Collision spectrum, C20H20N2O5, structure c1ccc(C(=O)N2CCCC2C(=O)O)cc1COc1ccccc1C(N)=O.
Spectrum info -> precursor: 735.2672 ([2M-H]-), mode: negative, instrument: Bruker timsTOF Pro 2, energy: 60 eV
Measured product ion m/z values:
{118.029,3%;120.045,23%;136.040,88%;174.093,5%;203.118,3%;280.135,7%;305.129,4%;306.113,4%;323.141,26%;324.125,3%;367.130,100%}
